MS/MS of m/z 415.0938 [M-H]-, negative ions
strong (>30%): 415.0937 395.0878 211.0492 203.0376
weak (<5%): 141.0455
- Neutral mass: 416.1009
- Suggest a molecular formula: C19H12F4N6O
- What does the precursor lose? FH (hydrogen fluoride) to 395.0878
- Groups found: amide, benzene ring, pyrazole, trifluoromethyl, aryl fluoride
- Candidate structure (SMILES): O=C(Nc1ccc(-c2nc[nH]n2)cc1F)c1cnn(-c2ccccc2)c1C(F)(F)F
- Instrument: Bruker timsTOF Pro 2
- Energy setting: 20 eV
- CCS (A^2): 196.0
